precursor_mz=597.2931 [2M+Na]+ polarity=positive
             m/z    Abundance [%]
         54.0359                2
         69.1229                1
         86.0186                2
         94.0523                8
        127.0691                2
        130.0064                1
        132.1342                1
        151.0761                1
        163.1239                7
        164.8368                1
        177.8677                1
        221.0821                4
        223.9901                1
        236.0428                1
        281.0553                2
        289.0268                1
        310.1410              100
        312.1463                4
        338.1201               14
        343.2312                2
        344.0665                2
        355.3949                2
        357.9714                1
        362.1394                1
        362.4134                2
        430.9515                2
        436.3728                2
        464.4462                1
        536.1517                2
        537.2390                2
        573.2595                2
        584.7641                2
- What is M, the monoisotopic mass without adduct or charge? 287.1521
- Which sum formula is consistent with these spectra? C17H21NO3
- Give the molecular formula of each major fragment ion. 310.1410 C17H21NNaO3+
- RDBE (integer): 8
- Structure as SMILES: O=C(O)C1CCN(C(=O)CC2CCc3ccccc3C2)C1
- MS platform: Bruker timsTOF Pro 2
- Energy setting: 60 eV
- CCS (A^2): 283.3
